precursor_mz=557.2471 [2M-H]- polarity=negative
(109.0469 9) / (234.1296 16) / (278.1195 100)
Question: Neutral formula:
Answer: C15H18FNO3
Question: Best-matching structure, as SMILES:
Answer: Cc1c(F)cccc1C(=O)N1CCC(CC(=O)O)CC1
Question: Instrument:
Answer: Bruker timsTOF Pro 2
Question: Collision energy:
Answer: 20/40/60 eV combined
Question: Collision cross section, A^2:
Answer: 237.1
